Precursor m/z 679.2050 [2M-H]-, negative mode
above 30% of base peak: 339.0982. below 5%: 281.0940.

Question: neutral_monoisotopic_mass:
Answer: 340.1059
Question: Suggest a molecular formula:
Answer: C18H16N2O5
Question: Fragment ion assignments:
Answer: 339.0982 C18H15N2O5-, 281.0940 C16H13N2O3-
Question: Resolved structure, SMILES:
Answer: O=C(O)COc1cccc(NC(=O)CN2Cc3ccccc3C2=O)c1
Question: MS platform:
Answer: Bruker timsTOF Pro 2
Question: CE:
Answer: 20 eV
Question: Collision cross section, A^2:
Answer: 246.3
